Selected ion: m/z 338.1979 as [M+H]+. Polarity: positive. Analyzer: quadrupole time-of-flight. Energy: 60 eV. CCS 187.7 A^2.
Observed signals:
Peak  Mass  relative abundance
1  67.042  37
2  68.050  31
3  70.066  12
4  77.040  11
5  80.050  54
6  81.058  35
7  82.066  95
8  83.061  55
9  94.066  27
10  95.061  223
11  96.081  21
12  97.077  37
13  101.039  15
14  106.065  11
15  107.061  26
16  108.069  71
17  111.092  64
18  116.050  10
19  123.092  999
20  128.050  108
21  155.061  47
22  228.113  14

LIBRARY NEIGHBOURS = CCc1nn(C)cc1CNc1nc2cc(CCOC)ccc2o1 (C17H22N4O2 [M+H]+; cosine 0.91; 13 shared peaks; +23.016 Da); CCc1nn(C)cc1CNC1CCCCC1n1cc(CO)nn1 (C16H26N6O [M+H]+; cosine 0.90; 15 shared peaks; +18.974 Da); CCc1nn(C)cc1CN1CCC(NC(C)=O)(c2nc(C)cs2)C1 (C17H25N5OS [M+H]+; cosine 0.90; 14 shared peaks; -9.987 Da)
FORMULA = C19H23N5O
PRECURSOR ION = C19H24N5O+
FRAGMENTS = 128.050 C9H6N+; 123.092 C7H11N2+; 95.061 C5H7N2+
RDBE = 11
SMILES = CCNC(=O)c1cc(NCc2cn(C)nc2CC)nc2ccccc12
